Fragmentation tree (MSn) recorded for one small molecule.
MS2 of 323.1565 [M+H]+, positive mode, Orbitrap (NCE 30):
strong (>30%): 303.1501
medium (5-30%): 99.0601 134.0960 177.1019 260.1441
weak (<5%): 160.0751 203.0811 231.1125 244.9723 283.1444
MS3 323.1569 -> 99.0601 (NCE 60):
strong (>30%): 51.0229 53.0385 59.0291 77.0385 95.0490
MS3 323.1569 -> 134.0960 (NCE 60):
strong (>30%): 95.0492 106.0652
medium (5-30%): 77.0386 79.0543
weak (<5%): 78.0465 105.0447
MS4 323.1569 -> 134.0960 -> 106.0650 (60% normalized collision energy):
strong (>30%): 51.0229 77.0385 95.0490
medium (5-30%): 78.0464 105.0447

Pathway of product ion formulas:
C17H21F2N2O2+ -(C11H13FN2O2)-> C6H8F+
C17H21F2N2O2+ -(C8H9F2NO2)-> C9H12N+ -(C2H4)-> C7H8N+
Top-ranked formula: C17H20F2N2O2. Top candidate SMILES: NC(=O)c1cccc2c1CCCN2C(=O)C1CCC(F)(F)CC1.
